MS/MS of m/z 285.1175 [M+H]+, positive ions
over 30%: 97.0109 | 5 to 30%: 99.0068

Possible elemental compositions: C10H19F2N2O3P (+0.3 ppm), C15H16N4S (+2.3 ppm), C13H18FN2O2P (+4.3 ppm), C7H12F4N8 (-6.6 ppm), C12H22F2OS2 (+7.8 ppm); 27 CHNOPSFCl formulas within 10 ppm. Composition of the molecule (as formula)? C15H16N4S. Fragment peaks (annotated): 97.0109 C5H5S+. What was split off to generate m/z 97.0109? C10H12N4. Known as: 6-{4-[(thiophen-2-yl)methyl]piperazin-1-yl}pyridine-3-carbonitrile. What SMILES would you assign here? N#Cc1ccc(N2CCN(Cc3cccs3)CC2)nc1. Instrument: Bruker timsTOF Pro 2. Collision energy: 40 eV. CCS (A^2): 170.9.
